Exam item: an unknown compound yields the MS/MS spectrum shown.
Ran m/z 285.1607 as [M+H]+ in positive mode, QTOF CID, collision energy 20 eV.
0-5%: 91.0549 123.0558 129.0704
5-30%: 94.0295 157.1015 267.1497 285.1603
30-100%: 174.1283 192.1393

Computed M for [M+H]+: 285.1607 - 1.0073 = 284.1534
For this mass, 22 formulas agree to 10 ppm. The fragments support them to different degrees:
C8H22FN6O2P +2.9 ppm, 98%
C17H20N2O2 +3.3 ppm, 100%
C10H17FN8O +8.8 ppm, 97%
Rather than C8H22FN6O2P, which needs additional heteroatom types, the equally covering C17H20N2O2 is selected (+3.3 ppm, RDBE 9).
Here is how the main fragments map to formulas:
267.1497 C17H19N2O+, loss of water (H2O)
192.1393 C12H18NO+, loss of C5H3NO
174.1283 C12H16N+, loss of C5H5NO2
157.1015 C12H13+, loss of C5H8N2O2
94.0295 C5H4NO+, loss of C12H17NO
Substructures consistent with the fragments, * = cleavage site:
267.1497 *CC1(Cc2ccccc2)CCCN1C(=O)c1ccc[nH]1
192.1393 *N1CCCC1(CO)Cc1ccccc1
174.1283 *CC1(Cc2ccccc2)CCCN1*
94.0295 *C(=O)c1ccc[nH]1
Answer: [2-benzyl-1-(1H-pyrrole-2-carbonyl)pyrrolidin-2-yl]methanol; C17H20N2O2; C1(CO)(Cc2ccccc2)CCCN1C(=O)c1ccc[nH]1
